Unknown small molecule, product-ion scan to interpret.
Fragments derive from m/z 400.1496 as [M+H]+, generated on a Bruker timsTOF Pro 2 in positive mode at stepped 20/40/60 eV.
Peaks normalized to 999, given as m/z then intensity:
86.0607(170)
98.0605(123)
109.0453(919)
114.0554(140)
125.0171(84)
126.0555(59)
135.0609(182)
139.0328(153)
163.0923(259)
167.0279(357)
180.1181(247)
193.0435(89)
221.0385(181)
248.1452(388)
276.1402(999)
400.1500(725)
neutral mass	399.1417
precursor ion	C21H23FN3O2S+
fragments	248.1452 C15H19FNO+, 180.1181 C11H15FN+, 167.0279 C7H7N2OS+, 163.0923 C11H12F+, 139.0328 C6H7N2S+, 135.0609 C9H8F+, 109.0453 C7H6F+, 86.0607 C4H8NO+
formula	C21H22FN3O2S
rdbe	12
smiles	O=C(CCCc1nc(-c2cccs2)no1)N1CCCC1Cc1ccc(F)cc1
name	1-{2-[(4-fluorophenyl)methyl]pyrrolidin-1-yl}-4-[3-(thiophen-2-yl)-1,2,4-oxadiazol-5-yl]butan-1-one
